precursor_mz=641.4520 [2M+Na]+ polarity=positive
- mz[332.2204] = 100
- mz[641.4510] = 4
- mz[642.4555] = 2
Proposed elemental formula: C18H31NO3. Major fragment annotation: 332.2204 C18H31NNaO3+. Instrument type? Bruker timsTOF Pro 2. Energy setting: 20 eV. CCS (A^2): 268.2.
